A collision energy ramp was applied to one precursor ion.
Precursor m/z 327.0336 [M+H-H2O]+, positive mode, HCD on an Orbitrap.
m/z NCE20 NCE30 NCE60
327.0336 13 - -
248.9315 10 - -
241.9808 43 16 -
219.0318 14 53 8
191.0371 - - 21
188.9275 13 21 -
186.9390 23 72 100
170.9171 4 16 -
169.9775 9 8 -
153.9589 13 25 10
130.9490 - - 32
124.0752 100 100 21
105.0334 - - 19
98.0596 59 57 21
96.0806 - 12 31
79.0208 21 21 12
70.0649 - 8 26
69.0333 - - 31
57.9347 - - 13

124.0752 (C7H10NO+) rules the low-energy spectrum, and 186.9390 (C6H4BrO2+) rules the high-energy one.
- what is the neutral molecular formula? C13H17BrN2O4
- Suggested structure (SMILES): Cc1cc(C(=O)NCC(O)CN2CCCC2=O)oc1Br
